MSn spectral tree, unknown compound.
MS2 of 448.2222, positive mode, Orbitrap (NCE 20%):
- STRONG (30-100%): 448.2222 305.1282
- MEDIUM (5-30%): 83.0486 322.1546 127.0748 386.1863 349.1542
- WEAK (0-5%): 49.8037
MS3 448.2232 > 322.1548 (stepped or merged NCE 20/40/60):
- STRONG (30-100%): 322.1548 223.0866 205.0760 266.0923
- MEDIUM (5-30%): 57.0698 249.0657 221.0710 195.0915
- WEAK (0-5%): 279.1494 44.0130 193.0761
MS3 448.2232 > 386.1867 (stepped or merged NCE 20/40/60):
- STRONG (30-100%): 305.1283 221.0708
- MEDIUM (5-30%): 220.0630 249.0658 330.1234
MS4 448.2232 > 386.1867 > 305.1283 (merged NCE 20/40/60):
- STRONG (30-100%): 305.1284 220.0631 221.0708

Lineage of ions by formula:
C26H30N3O4+ -(C7H10O2)-> C19H20N3O2+
C26H30N3O4+ -(C2H6O2)-> C24H24N3O2+ -(C5H7N)-> C19H17N2O2+
Adduct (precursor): [M+H]+. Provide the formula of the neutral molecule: C26H29N3O4. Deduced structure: CC(C)Cn1c(=O)c(-c2ccc(C(=O)N3CCC4(CC3)OCCO4)cc2)nc2ccccc21. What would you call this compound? 3-(4-{1,4-DIOXA-8-AZASPIRO[4.5]DECANE-8-CARBONYL}PHENYL)-1-(2-METHYLPROPYL)-1,2-DIHYDROQUINOXALIN-2-ONE.
